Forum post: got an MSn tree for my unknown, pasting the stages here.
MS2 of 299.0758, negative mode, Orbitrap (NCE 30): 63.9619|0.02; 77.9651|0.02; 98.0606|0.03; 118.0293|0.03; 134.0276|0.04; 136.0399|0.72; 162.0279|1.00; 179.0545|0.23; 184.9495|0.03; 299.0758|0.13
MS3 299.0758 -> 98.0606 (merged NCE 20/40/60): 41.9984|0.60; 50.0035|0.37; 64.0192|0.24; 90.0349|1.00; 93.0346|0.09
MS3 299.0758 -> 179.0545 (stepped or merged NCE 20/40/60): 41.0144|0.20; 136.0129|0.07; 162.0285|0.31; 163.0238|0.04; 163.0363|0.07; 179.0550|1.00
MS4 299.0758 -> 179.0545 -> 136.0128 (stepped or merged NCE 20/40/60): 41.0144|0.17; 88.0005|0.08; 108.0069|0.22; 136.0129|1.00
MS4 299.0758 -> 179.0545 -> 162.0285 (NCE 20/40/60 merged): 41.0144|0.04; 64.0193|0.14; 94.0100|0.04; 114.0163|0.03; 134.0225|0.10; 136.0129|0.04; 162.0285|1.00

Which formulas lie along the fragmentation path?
C12H10F3N4O2- -(C7H4O2)-> C5H6F3N4- -(C2H5N)-> C3HF3N3-
C12H10F3N4O2- -(C7H4O2)-> C5H6F3N4- -(H3N)-> C5H3F3N3-
adduct	[M-H]-
formula	C12H11F3N4O2
smiles	CC(NC(=O)c1ccccc1O)c1nc(C(F)(F)F)n[nH]1
